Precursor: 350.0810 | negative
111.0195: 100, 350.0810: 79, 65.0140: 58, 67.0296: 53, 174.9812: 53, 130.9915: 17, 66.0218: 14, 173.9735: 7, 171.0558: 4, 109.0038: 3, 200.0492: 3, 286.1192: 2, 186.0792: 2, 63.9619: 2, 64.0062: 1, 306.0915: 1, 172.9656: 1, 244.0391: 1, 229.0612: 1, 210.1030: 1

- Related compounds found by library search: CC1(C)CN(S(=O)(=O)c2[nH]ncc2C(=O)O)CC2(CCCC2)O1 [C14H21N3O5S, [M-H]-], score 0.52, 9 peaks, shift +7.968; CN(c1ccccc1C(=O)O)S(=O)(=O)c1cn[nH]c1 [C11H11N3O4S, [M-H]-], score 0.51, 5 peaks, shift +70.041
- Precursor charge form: [M-H]-
- Calculate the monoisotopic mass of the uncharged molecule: 351.0889
- From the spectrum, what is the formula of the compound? C15H17N3O5S
- Which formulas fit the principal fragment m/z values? 174.9812 C4H3N2O4S-, 173.9735 C4H2N2O4S-, 130.9915 C3H3N2O2S-, 111.0195 C4H3N2O2-, 109.0038 C4HN2O2-, 67.0296 C3H3N2-, 66.0218 C3H2N2-, 65.0140 C3HN2-
- Molecular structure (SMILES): COc1ccccc1CN(C1CC1)S(=O)(=O)c1[nH]ncc1C(=O)O
- MS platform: Orbitrap ID-X
- Which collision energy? merged NCE 20/30/60
